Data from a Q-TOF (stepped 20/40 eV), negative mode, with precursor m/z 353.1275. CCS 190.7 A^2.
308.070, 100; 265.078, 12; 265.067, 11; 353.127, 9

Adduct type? [M-H]-. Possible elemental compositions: C15H25ClF2N2OS (+1.0 ppm), C19H14N8 (+1.8 ppm), C15H22N4O4S (-4.0 ppm), C14H20FN6O2P (-6.1 ppm), C13H27ClN4OS2 (+9.3 ppm); 79 CHNOPSFCl formulas within 10 ppm. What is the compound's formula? C15H22N4O4S. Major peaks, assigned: 308.070 C13H14N3O4S-; 265.078 C11H13N4O2S-; 265.067 C12H13N2O3S-. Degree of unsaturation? 7. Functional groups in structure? amide, sulfonamide, urea, benzene ring. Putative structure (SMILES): C=CCNS(=O)(=O)c1cccc(C(=O)NCCNC(=O)N(C)C)c1.
